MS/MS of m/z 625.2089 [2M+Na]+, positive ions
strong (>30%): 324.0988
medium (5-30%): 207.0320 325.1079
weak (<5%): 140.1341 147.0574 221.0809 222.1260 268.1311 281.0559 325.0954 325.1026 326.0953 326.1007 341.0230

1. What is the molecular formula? C12H19N3O4S
2. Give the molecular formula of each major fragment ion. 324.0988 C12H19N3NaO4S+
3. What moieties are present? carboxylic acid, sulfonamide, imidazole
4. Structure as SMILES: CC(C)c1ncc(S(=O)(=O)N(CCC(=O)O)C2CC2)[nH]1
5. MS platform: Bruker timsTOF Pro 2
6. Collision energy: 40 eV
7. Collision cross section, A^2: 235.6
